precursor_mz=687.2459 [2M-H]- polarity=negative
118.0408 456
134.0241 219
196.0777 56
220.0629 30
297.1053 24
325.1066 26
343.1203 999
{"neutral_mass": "344.1273", "formula": "C20H16N4O2", "precursor_ion": "C40H31N8O4-", "fragments": "343.1203 C20H15N4O2-, 134.0241 C7H4NO2-, 118.0408 C6H4N3-", "groups": "amide; phenol; benzene ring", "smiles": "O=C(Nc1ccccc1O)c1ccc(Cn2nnc3ccccc32)cc1", "instrument": "Bruker timsTOF Pro 2", "collision_energy": "60 eV", "ccs": "263.9"}
